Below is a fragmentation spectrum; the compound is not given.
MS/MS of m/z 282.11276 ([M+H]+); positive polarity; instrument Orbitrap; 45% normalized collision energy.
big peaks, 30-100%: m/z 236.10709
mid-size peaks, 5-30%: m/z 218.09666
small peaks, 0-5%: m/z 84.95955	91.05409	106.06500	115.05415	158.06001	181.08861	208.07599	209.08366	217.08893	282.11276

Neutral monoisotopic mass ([M+H]+): 282.11276 - 1.0073 = 281.1055 Da
Only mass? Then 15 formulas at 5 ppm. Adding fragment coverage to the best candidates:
C9H17ClFN5O2 0.0 ppm, 74%
C8H17FN5O3P +0.6 ppm, 97%
C17H15NO3 +1.0 ppm, 99%
C9H16F5NO3 +1.6 ppm, 87%
C7H13F2N7O3 +2.5 ppm, 83%
The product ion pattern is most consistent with C17H15NO3 (mass error +1.0 ppm, RDBE 11).
So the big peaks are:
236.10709 C16H14NO+, loss of formic acid (or H2O + CO) (CH2O2)
218.09666 C16H12N+, loss of CH4O3
209.08366 C14H11NO+, loss of C3H5O2
181.08861 C13H11N+, loss of C4H5O3
Pretty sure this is indoprofen, C17H15NO3, SMILES c1cccc2c1CN(c1ccc(C(C)C(=O)O)cc1)C2=O.
